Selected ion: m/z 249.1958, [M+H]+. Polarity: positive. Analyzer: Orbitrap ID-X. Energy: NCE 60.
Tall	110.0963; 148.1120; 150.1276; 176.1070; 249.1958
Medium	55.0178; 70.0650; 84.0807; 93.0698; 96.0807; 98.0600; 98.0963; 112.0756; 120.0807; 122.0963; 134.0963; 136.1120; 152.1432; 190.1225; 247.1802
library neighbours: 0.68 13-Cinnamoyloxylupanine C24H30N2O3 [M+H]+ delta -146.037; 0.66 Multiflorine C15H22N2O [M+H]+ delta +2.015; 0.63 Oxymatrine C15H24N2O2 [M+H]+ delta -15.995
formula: C15H24N2O
precursor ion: C15H25N2O+
fragments: 176.1070 C11H14NO+; 150.1276 C10H16N+; 148.1120 C10H14N+; 112.0756 C6H10NO+; 110.0963 C7H12N+
smiles: O=C1CCCC2C3CCCN4CCCC(CN12)C34
reported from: Sophora flavescens, Sophora alopecuroides, Sophora tonkinensis and others
